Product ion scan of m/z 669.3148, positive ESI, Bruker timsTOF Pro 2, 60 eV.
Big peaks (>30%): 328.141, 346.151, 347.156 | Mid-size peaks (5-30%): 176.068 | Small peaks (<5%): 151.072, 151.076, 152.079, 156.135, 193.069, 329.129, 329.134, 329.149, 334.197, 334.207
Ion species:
[2M+Na]+
Molecular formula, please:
C19H21N3O2
Which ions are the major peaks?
176.068 C8H11NNaO2+
Rings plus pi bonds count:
11
Please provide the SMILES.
O=C(CN1CCCCCC1=O)Nc1ccc(-c2ccccc2)cn1
